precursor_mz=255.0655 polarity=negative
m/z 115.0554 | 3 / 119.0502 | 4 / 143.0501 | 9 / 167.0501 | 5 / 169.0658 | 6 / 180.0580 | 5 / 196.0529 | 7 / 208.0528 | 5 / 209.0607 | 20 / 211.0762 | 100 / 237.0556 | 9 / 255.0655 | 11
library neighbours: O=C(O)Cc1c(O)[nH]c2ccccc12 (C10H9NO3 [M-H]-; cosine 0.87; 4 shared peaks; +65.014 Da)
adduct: [M-H]-
formula: C15H12O4
precursor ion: C15H11O4-
fragments: 237.0556 C15H9O3-; 211.0762 C14H11O2-; 209.0607 C14H9O2-
neutral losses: H2O (water) to 237.0556, CO2 (carbon dioxide) to 211.0762, CH2O2 (formic acid (or H2O + CO)) to 209.0607
smiles: O=C1OC(c2ccc(O)cc2)Cc2cccc(O)c21
name: Hydrangenol
instrument: Orbitrap ID-X, MSn scans merged into one pseudo-MS2
collision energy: stepped or merged NCE 20/30/40/60
